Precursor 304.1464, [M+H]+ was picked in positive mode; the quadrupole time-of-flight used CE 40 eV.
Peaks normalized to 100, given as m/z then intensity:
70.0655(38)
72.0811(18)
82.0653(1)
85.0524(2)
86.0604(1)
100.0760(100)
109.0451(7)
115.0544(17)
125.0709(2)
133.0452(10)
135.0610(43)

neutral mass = 303.1383
precursor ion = C16H19FN3O2+
diagnostic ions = 109.0451 = fluorobenzyl, 100.0760 = methylene-morpholinium
formula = C16H18FN3O2
rdbe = 9
groups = tertiary amine, benzene ring, morpholine, aryl fluoride
smiles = CN1CCOC(c2noc(C3(c4ccccc4F)CC3)n2)C1
